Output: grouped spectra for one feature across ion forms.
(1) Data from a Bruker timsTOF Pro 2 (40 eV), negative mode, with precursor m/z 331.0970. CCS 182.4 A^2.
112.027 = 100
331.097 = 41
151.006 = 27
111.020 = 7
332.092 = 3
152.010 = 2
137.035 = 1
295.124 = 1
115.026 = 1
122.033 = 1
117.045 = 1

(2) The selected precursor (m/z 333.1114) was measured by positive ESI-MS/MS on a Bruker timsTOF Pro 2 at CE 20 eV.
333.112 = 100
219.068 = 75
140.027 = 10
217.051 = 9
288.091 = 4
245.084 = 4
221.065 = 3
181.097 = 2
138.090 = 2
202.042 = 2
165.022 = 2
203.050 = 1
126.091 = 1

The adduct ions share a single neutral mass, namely 332.1043 from 331.0970 as [M-H]-, 332.1041 from 333.1114 as [M+H]+.
1. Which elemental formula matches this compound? C16H17ClN4O2
2. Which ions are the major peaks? from the [M+H]+ precursor, 288.091 C15H15ClN3O+; 245.084 C14H14ClN2+; 219.068 C12H12ClN2+; 140.027 C7H7ClN+
3. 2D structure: CC1(C2CCN(c3c(Cl)cccc3C#N)CC2)NC(=O)NC1=O
